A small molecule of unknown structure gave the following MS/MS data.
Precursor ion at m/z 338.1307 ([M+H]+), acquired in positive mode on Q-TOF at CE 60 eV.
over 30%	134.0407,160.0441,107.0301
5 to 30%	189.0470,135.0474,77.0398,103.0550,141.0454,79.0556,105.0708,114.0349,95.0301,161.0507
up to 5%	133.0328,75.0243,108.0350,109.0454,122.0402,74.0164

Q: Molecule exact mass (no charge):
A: 337.1227
Q: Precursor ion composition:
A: C19H17FN3O2+
Q: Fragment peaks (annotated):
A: 189.0470 C10H6FN2O+; 160.0441 C9H5FN2+; 95.0301 C6H4F+
Q: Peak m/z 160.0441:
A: C9H5FN2+
Q: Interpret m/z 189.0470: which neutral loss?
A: C9H11NO
Q: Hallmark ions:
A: 109.0454 = fluorobenzyl
Q: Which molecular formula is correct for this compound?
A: C19H16FN3O2
Q: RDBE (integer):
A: 13
Q: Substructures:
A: amide, benzene ring, aryl fluoride
Q: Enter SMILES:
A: CCc1ccc(NC(=O)c2nn(-c3ccc(F)cc3)ccc2=O)cc1
